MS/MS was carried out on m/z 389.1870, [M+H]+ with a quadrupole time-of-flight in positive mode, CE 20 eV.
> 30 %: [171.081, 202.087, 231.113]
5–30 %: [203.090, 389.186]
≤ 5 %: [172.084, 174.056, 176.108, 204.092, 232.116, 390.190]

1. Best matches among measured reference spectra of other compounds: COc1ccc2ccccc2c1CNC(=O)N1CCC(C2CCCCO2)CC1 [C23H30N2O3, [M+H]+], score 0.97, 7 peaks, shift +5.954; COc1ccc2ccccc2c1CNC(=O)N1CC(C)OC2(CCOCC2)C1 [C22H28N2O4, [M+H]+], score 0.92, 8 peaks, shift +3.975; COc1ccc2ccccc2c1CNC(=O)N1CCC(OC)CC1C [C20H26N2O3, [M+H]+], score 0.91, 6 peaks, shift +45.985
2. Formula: C24H24N2O3
3. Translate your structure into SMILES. C1CN(C(=O)NCc2c(OC)ccc3ccccc23)CC12OCc1ccccc12
4. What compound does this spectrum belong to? N-[(2-methoxynaphthalen-1-yl)methyl]-3H-spiro[2-benzofuran-1,3'-pyrrolidine]-1'-carboxamide
